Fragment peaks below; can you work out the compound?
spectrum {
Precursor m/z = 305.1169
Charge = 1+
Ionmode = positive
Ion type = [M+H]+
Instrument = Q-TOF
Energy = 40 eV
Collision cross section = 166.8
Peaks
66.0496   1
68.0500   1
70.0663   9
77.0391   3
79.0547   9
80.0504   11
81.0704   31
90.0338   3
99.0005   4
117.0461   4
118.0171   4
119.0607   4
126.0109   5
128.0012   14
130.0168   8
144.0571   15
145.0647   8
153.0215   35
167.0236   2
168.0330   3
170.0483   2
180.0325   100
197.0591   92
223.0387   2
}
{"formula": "C15H17ClN4O", "smiles": "O=C(NCCc1cnc2c(Cl)cnn2c1)C1CC=CCC1"}
